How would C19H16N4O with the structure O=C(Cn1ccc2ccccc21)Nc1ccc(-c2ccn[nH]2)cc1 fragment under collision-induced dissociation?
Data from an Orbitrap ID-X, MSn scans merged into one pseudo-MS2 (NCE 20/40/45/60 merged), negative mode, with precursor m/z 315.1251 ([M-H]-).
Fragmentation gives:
abundant [over 30%]	156.045 [C10H6NO-] 158.072 [C9H8N3-] 184.051 [C10H6N3O-] 315.124 [C19H15N4O-]
less abundant [5 to 30%]	41.998 [CNO-] 116.050 [C8H6N-] 117.046 128.051 [C9H6N-] 129.058 [C9H7N-] 130.066 [C9H8N-]
low abundance [up to 5%]	67.030 [C3H3N2-] 157.064 [C9H7N3-]
